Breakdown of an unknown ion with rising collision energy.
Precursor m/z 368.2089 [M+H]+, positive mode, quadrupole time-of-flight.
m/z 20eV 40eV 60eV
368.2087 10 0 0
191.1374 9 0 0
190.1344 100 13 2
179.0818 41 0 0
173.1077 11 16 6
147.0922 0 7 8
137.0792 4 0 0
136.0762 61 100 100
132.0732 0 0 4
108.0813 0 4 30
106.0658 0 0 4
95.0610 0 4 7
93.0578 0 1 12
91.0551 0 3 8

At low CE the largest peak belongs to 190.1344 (C11H16N3+); by high CE, 136.0762 (C8H10NO+) is largest.
Question: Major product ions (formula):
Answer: 190.1344 C11H16N3+, 179.0818 C9H11N2O2+, 173.1077 C11H13N2+, 136.0762 C8H10NO+, 108.0813 C7H10N+, 93.0578 C6H7N+
Question: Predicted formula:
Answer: C20H25N5O2
Question: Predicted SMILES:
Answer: Cc1cc(C)c(CNC(=O)N2C3C=C(c4ccnn4C)CC2CC3)c(=O)[nH]1
